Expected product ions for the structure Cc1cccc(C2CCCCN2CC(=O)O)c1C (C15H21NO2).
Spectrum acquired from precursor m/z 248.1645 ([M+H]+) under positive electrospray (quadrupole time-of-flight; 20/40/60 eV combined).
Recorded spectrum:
mz,intensity,formula
91.0546,17,C7H7+
105.0702,8,C8H9+
115.0548,12,C9H7+
119.0860,61,C9H11+
129.0704,11,C10H9+
130.0779,10,C10H10+
143.0861,12,C11H11+
145.1018,14,C11H13+
173.1332,42,C13H17+
248.1652,100,C15H22NO2+
Collision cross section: 157.2
